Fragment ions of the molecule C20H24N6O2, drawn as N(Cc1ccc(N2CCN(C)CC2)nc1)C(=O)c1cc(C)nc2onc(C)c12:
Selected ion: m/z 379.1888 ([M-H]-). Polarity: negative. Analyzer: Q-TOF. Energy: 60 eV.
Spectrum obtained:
mz	65.0027	78.0345	106.0303	106.0352	107.0435	146.0478	160.0513	189.0527
Abundance	258	113	1000	133	61	71	44	56
ann	-	C5H4N-	-	-	-	-	C8H6N3O-	-
CCS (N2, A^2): 204.4
